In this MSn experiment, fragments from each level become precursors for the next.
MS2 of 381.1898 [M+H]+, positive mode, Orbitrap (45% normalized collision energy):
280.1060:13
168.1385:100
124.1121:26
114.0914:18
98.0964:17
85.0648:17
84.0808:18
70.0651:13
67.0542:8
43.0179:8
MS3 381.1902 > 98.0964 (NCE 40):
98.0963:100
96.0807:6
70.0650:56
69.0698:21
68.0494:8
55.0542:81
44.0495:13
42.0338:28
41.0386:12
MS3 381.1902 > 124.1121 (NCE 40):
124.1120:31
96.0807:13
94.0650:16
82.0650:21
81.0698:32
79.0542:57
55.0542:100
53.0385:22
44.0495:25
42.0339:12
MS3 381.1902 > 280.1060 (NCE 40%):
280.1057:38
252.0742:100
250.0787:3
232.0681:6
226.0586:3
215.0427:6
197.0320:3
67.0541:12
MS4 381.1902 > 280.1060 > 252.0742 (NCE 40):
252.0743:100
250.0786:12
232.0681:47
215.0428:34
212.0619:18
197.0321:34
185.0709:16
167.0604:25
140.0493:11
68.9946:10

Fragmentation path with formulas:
C19H24F3N4O+ -(C13H12F3N3O)-> C6H12N+
C19H24F3N4O+ -(C11H10F3N3O)-> C8H14N+
C19H24F3N4O+ -(C5H11NO)-> C14H13F3N3+ -(C2H4)-> C12H9F3N3+
FORMULA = C19H23F3N4O
SMILES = FC(F)(F)c1nc(NC2CCN(CC3CCCO3)CC2)c2ccccc2n1
